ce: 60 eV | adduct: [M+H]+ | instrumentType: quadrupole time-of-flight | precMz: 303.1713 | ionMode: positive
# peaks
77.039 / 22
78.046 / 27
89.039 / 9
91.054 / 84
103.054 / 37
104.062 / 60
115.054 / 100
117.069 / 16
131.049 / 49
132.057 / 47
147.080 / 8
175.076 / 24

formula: C17H22N2O3
rdbe: 8
smiles: COc1ccc(C(=O)N2CC(C)C(C(N)=O)C2)cc1C1CC1
